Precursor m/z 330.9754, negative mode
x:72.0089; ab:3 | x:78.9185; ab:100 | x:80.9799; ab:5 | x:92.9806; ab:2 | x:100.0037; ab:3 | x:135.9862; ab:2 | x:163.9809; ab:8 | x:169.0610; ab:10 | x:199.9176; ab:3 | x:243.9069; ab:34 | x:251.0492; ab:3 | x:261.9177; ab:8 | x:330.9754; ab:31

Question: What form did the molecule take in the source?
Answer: [M-H]-
Question: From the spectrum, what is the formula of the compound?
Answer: C11H13BrN2O3S
Question: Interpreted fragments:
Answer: 243.9069 C7H3BrNO2S-, 169.0610 C7H9N2O3-, 78.9185 Br-
Question: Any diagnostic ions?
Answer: 78.9185 = bromide
Question: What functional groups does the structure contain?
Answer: amide, morpholine, thiophene, aryl bromide
Question: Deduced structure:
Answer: O=C(NCC(=O)N1CCOCC1)c1csc(Br)c1
Question: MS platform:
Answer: Orbitrap ID-X, MSn scans merged into one pseudo-MS2
Question: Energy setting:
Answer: NCE 20/30/40/60 merged
